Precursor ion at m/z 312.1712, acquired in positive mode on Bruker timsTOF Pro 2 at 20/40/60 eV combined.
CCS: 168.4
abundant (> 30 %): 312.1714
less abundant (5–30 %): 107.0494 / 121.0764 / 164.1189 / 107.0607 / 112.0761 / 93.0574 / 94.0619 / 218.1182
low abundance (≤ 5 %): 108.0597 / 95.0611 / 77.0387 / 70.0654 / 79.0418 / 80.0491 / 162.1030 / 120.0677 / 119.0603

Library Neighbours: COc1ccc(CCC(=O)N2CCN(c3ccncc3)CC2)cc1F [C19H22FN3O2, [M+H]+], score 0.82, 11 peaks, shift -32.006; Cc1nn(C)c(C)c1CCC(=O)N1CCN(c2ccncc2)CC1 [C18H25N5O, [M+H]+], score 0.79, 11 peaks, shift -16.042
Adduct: [M+H]+
Neutral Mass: 311.1634
Formula: C18H21N3O2
Precursor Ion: C18H22N3O2+
Fragments: 164.1189 C9H14N3+; 121.0764 C7H9N2+; 112.0761 C6H10NO+; 107.0607 C6H7N2+; 107.0494 C7H7O+
Groups: amide, phenol, benzene ring, pyridine, piperazine
Name: 3-(4-hydroxyphenyl)-1-[4-(pyridin-4-yl)piperazin-1-yl]propan-1-one
Smiles: c1(N2CCN(C(=O)CCc3ccc(O)cc3)CC2)ccncc1
